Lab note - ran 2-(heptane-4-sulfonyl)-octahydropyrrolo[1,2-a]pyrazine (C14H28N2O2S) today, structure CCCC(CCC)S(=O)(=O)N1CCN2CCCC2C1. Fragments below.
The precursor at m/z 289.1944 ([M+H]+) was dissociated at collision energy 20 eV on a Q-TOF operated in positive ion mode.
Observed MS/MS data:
**Less abundant, 5-30%** 225.233, 173.075, 123.092
**Abundant, 30-100%** 289.195, 127.124, 125.108
